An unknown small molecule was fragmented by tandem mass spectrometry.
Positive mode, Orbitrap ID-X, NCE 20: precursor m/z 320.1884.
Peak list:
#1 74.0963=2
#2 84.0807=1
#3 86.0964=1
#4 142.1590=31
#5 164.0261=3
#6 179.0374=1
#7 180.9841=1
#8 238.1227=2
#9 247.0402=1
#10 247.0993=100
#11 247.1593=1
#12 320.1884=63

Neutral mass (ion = [M+H]+): 320.1884 - 1.0073 = 319.1811 Da.
10 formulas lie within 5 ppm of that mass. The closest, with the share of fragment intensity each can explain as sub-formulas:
C16H22FN5O +0.9 ppm, 94%
C18H26ClN3 -1.3 ppm, 98%
C15H29NO4S -1.9 ppm, 97%
Preferred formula C18H26ClN3 -- -1.3 ppm, RDBE 7, strongest fragment support.
Sub-formulas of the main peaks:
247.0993 C14H16ClN2+, loss of diethylamine (C4H11N)
164.0261 C9H7ClN+, loss of C9H20N2
142.1590 C9H20N+, loss of C9H7ClN2
Substructures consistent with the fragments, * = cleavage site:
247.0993 *CCCC(C)Nc1ccnc2cc(Cl)ccc12
164.0261 *c1ccnc2cc(Cl)ccc12
142.1590 *C(C)CCCN(CC)CC
Here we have Chloroquine, C18H26ClN3, whose SMILES is CCN(CC)CCCC(C)Nc1ccnc2cc(Cl)ccc12.
Note: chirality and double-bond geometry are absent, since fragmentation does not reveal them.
